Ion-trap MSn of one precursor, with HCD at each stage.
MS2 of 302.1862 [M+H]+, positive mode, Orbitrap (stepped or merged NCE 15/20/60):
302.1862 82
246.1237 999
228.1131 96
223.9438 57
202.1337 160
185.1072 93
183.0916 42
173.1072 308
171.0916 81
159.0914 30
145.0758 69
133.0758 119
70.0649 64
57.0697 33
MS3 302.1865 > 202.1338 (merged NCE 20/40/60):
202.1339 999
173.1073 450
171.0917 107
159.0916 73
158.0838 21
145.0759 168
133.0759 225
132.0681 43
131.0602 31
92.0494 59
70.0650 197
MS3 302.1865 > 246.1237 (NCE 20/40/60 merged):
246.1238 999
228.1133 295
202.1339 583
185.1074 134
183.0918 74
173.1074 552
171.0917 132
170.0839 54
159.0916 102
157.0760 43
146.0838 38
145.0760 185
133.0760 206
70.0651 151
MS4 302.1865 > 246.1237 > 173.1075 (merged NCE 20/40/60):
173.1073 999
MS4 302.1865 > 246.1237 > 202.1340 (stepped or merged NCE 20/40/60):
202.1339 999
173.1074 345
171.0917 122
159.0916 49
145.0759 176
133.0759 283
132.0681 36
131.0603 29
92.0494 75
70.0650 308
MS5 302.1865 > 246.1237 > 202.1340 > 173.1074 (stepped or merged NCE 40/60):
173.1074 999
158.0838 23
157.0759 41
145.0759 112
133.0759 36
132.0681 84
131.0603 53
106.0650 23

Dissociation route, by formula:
C17H24N3O2+ -(C5H8O2)-> C12H16N3+
C17H24N3O2+ -(C4H8)-> C13H16N3O2+ -(C2H3NO2)-> C11H13N2+
C17H24N3O2+ -(C4H8)-> C13H16N3O2+ -(CO2)-> C12H16N3+ -(CH3N)-> C11H13N2+
formula	C17H23N3O2
smiles	Cn1c(C2CCN(C(=O)OC(C)(C)C)C2)nc2ccccc21
